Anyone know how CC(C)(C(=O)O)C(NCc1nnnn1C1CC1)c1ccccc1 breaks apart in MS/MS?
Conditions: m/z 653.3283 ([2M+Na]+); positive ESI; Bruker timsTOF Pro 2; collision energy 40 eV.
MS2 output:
m/z = 338.1588,162.0755,250.1068,228.1034
Relative = 100,37,6,2
ann = C16H21N5NaO2+,C5H9N5Na+,C12H13N5Na+,-
